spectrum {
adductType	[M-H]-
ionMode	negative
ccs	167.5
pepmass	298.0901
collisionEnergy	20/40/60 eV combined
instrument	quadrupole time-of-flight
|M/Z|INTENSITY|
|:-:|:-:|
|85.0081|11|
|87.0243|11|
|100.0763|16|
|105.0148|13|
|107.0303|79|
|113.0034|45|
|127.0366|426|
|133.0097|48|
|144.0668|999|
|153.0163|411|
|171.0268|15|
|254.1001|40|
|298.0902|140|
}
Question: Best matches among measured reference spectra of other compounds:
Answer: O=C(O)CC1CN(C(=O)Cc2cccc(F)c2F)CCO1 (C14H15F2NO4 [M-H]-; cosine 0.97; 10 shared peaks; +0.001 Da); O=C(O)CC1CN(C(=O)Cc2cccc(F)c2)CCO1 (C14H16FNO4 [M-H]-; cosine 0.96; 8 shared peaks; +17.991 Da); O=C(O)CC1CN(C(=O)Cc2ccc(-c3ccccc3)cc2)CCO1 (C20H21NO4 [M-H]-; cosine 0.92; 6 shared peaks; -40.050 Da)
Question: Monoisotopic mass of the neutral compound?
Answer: 299.0969
Question: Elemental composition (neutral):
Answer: C14H15F2NO4
Question: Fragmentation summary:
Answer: 153.0163 C8H3F2O-; 144.0668 C6H10NO3-; 127.0366 C7H5F2-
Question: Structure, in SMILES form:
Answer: O=C(O)CC1CN(C(=O)Cc2cc(F)ccc2F)CCO1
Question: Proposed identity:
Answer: 2-{4-[2-(2,5-difluorophenyl)acetyl]morpholin-2-yl}acetic acid
